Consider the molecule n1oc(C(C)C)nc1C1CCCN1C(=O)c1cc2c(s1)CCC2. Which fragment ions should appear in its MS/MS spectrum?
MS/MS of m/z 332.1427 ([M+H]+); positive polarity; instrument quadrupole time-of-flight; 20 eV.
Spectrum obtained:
332.1439 26
220.0801 9
208.1091 12
151.0219 100
CCS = 179.2
